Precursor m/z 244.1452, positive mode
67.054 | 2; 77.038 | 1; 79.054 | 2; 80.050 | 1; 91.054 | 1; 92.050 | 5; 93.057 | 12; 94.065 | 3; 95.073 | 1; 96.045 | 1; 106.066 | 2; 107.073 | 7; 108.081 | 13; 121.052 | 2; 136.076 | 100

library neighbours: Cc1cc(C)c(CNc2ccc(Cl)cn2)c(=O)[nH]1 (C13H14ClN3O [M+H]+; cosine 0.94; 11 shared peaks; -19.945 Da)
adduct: [M+H]+
candidate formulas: C11H18FN3O2 (-1.6 ppm), C6H19ClFN7 (+1.9 ppm), C14H17N3O (+3.1 ppm), C12H22NO2P (-3.7 ppm), C7H14FN9 (+9.5 ppm); 8 CHNOPSFCl formulas within 10 ppm
formula: C14H17N3O
fragments: 136.076 C8H10NO+, 108.081 C7H10N+, 107.073 C7H9N+, 93.057 C6H7N+, 92.050 C6H6N+
smiles: Cc1cccc(NC(=O)c2cc(C)n(C)c2C)n1
instrument: Bruker timsTOF Pro 2
collision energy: 60 eV
ccs: 157.9
